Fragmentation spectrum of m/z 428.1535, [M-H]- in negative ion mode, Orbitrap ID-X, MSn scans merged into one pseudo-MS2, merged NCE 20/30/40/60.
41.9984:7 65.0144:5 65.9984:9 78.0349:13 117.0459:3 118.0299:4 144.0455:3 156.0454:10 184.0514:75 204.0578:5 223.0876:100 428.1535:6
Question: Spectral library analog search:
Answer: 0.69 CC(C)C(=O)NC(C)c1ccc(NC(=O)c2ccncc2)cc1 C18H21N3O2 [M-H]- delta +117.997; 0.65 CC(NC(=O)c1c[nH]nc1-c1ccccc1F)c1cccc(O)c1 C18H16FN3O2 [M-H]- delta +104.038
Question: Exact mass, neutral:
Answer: 429.1601
Question: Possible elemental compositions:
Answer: C17H26F3NO8 (-0.6 ppm), C24H20FN5O2 (+1.6 ppm), C15H26ClF6N3O2 (-2.3 ppm), C24H29ClNO2P (-3.9 ppm); 81 CHNOPSFCl formulas within 5 ppm
Question: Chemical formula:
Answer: C24H20FN5O2
Question: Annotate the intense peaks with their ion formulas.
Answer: 223.0876 C14H11N2O-, 184.0514 C10H6N3O-, 78.0349 C5H4N-
Question: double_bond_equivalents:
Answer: 17
Question: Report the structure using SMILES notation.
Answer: CC(NC(=O)c1cn[nH]c1-c1ccccc1F)c1ccc(NC(=O)c2ccncc2)cc1
